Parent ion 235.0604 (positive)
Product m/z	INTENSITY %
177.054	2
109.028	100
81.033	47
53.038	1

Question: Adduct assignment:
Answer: [M+H]+
Question: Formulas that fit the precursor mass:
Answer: C8H6F4N4 (+1.1 ppm), C12H10O5 (+1.3 ppm), C9H11FO6 (-3.6 ppm), C7H11ClN4O3 (+4.9 ppm); 8 CHNOPSFCl formulas within 5 ppm
Question: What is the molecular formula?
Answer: C12H10O5
Question: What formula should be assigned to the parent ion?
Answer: C12H11O5+
Question: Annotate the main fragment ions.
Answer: 109.028 C6H5O2+, 81.033 C5H5O+
Question: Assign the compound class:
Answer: Organic oxygen compounds / Organooxygen compounds
Question: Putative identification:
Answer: Cirsiumaldehyde
Question: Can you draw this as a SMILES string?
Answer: O=Cc1ccc(COCc2ccc(C=O)o2)o1
Question: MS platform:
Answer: Orbitrap ID-X
Question: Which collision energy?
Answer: NCE 20
